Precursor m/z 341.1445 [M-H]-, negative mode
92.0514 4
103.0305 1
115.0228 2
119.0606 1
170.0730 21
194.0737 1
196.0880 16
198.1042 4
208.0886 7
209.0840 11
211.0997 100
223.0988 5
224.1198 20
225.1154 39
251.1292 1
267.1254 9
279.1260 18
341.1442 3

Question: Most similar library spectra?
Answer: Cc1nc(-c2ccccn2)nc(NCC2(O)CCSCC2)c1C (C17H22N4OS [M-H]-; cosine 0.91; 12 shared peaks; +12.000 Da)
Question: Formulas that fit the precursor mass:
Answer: C13H25F2N2O4P (-0.7 ppm), C18H22N4OS (+1.0 ppm), C13H22F4N4S (+4.8 ppm); 54 CHNOPSFCl formulas within 10 ppm
Question: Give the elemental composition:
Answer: C18H22N4OS
Question: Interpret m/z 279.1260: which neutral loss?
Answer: C2H6S
Question: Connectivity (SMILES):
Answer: OC1(CNc2nc(-c3ccccn3)nc3c2CCC3)CCSCC1
Question: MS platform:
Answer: Bruker timsTOF Pro 2
Question: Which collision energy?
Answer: 40 eV
Question: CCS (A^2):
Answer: 189.5
